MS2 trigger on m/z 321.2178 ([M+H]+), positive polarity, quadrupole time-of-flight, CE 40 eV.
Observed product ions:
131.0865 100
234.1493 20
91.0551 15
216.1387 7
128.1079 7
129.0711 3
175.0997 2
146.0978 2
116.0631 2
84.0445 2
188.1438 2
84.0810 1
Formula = C18H28N2O3
Smiles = CC(CNC(=O)C(CCCO)c1ccccc1)N1CCOCC1
